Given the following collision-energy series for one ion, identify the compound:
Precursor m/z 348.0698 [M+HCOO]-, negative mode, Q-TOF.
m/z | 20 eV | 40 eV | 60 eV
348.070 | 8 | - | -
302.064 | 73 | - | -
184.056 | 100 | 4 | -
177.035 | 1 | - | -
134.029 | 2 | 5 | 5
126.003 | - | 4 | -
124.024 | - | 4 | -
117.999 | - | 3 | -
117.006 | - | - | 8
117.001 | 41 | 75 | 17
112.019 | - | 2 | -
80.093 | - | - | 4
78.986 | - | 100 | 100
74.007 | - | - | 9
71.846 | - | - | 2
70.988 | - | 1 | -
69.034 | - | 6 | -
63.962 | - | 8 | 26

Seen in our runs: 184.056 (C7H10N3OS-) tops the low-energy scan, 78.986 (CH3O2S-) tops the high-energy scan.
Identify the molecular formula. C11H17N3O3S2. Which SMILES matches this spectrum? Cc1nc(CCNC(=O)NC2CCS(=O)(=O)C2)cs1.
